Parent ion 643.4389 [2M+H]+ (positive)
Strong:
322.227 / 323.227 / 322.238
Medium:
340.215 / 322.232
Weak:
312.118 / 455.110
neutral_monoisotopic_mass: 321.2165. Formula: C16H27N5O2. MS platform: Bruker timsTOF Pro 2. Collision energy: 20 eV. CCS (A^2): 236.7.
